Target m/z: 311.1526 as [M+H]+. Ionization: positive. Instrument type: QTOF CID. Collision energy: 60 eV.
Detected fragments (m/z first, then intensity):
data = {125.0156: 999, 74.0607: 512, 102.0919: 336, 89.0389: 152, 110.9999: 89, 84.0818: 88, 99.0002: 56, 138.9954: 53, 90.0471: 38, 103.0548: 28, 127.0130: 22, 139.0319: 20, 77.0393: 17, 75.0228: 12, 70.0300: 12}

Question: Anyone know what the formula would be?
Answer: C16H23ClN2O2
Question: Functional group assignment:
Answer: urea, benzene ring, aryl chloride
Question: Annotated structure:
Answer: CC(C)(CNC(=O)N1CCCOCC1)c1ccccc1Cl
